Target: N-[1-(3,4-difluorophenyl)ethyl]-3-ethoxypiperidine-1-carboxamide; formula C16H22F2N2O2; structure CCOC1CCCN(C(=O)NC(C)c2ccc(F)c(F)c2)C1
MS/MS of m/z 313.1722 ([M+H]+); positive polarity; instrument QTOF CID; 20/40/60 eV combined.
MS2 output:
84.081,100; 156.102,68; 130.123,38; 141.052,34; 173.129,33; 128.071,22; 313.173,19; 127.087,11
